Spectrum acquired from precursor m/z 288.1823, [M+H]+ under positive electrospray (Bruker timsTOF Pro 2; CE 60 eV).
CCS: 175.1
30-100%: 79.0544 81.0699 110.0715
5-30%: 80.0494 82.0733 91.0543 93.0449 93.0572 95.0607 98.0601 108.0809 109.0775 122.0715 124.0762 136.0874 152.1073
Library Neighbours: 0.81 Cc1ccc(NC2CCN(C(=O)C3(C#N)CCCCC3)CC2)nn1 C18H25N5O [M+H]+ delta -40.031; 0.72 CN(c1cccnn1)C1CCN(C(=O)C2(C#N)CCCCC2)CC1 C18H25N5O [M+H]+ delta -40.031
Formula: C15H21N5O
Precursor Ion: C15H22N5O+
Fragments: 110.0715 C5H8N3+; 81.0699 C6H9+; 79.0544 C6H7+
Smiles: Cc1ccc(NCCNC(=O)C2(C#N)CCCCC2)nn1
Name: 1-cyano-N-{2-[(6-methylpyridazin-3-yl)amino]ethyl}cyclohexane-1-carboxamide
